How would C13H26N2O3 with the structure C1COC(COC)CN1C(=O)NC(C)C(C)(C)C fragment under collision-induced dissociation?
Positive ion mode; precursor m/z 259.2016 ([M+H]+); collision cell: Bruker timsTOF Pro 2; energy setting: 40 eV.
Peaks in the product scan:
Mass | 72.044 | 72.080 | 74.060 | 81.069 | 82.065 | 96.008 | 100.076 | 132.102
INTENSITY | 5 | 10 | 55 | 6 | 15 | 15 | 100 | 76
annotation | C3H6NO+ | C4H10N+ | C3H8NO+ | C6H9+ | C5H8N+ | C4H2NO2+ | C5H10NO+ | C6H14NO2+
